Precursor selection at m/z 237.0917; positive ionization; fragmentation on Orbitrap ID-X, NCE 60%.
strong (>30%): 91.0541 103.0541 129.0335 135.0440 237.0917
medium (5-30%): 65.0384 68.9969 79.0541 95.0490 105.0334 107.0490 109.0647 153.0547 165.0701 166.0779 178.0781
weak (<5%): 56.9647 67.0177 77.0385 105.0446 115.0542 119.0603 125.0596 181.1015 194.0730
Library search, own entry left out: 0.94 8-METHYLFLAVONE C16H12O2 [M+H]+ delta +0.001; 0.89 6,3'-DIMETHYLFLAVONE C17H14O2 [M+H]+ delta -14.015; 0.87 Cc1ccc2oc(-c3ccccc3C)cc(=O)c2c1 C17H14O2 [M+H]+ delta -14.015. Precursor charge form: [M+H]+. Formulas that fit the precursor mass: C9H12N6S (0.0 ppm), C13H13FO3 (-1.9 ppm), C7H14FN4O2P (+2.5 ppm), C16H12O2 (+2.9 ppm), C6H10F2N6O2 (+4.6 ppm); 10 CHNOPSFCl formulas within 5 ppm. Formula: C16H12O2. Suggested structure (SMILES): Cc1ccc2oc(-c3ccccc3)cc(=O)c2c1. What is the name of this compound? 6-Methylflavone.
